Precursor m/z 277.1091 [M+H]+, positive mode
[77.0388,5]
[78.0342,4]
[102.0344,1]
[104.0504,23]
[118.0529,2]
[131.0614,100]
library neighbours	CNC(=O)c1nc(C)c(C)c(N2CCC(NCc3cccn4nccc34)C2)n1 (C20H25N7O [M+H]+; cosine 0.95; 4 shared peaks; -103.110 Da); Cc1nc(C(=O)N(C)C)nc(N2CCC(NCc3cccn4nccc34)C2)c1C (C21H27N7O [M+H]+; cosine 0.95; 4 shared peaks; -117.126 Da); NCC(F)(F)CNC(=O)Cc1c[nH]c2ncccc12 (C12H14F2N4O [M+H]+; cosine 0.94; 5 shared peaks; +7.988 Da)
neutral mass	276.1011
candidate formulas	C8H14ClFN8 (+1.5 ppm), C16H12N4O (+2.6 ppm), C8H16F4N4S (-4.9 ppm), C10H14F2N4O3 (-5.7 ppm), C6H18F2N6S2 (+5.7 ppm); 27 CHNOPSFCl formulas within 10 ppm
formula	C16H12N4O
fragments	131.0614 C8H7N2+; 104.0504 C7H6N+; 77.0388 C6H5+
diagnostic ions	77.0388 = phenyl
smiles	c1ccc2c(CC(=O)Nc3cccc(C#N)c3)c[nH]c2n1
instrument	Bruker timsTOF Pro 2
collision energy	60 eV
ccs	173.9
